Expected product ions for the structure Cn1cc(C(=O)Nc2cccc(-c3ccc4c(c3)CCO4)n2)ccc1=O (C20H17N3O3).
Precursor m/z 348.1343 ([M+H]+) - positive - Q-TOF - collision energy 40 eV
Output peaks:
[95.0131,5]
[108.0448,6]
[110.0603,5]
[136.0399,100]
[196.0760,38]
[213.1026,10]
[214.0866,4]
[239.0820,5]
[348.1353,3]
